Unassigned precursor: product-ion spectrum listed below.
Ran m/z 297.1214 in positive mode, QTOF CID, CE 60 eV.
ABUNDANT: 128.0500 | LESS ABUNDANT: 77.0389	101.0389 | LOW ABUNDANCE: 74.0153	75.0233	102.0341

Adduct [M+H]+ -> M = 297.1214 - 1.0073 = 296.1141 Da
Mass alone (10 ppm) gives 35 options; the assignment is C15H15F3N2O, error +1.6 ppm, RDBE 8.
Reading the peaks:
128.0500 C9H6N+, loss of C6H10F3NO
77.0389 C6H5+, loss of C9H11F3N2O; phenyl
Q: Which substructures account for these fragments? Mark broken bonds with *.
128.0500 *c1ccc2ccccc2n1
Assigned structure CCN(CCC(F)(F)F)C(=O)c1ccc2ccccc2n1; molecular formula C15H15F3N2O.
